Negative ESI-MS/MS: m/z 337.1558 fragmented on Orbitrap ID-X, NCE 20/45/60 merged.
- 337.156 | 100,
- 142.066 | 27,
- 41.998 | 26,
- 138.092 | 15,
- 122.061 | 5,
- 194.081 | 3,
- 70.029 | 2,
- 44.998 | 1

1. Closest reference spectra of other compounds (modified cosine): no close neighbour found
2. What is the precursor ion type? [M-H]-
3. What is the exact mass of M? 338.1630
4. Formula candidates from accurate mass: C20H22N2O3 (+0.1 ppm), C8H22F4N8S (+1.9 ppm), C15H23ClN6O (+2.6 ppm); 22 CHNOPSFCl formulas within 5 ppm
5. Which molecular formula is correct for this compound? C20H22N2O3
6. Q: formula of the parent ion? C20H21N2O3-
7. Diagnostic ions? 41.998 = cyanate
8. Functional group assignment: carboxylic acid, amide, benzene ring, pyridine
9. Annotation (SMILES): O=C(O)C12CCC(C(=O)NCCc3cnc4ccccc4c3)(CC1)C2
